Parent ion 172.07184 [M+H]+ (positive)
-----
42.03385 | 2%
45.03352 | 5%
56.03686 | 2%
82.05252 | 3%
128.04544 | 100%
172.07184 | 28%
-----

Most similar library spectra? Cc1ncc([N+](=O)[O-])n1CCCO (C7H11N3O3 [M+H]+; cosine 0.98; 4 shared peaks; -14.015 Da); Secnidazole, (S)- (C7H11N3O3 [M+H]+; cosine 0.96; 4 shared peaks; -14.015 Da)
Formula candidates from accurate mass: C6H9N3O3 (+1.0 ppm), C4H11F2N3S (+2.3 ppm)
What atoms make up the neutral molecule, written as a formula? C6H9N3O3
Known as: metronidazole
SMILES: Cc1ncc([N+](=O)[O-])n1CCO
MS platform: Orbitrap ID-X
Which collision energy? NCE 20%
